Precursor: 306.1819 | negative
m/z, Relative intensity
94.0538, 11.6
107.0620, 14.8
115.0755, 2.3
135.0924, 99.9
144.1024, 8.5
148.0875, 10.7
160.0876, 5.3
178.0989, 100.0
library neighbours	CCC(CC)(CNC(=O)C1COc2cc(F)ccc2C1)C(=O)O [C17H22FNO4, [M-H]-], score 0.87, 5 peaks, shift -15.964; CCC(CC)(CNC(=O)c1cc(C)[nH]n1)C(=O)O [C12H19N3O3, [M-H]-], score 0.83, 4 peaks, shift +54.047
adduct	[M-H]-
neutral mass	307.1896
formula	C16H25N3O3
fragments	178.0989 C9H12N3O-, 148.0875 C8H10N3-, 135.0924 C8H11N2-, 107.0620 C6H7N2-, 94.0538 C5H6N2-
rdbe	6
groups	carboxylic acid, amide, imidazole
smiles	CCC(CC)(CNC(=O)C1CCc2cnc(C)n2C1)C(=O)O
instrument	Bruker timsTOF Pro 2
collision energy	40 eV
ccs	179.1
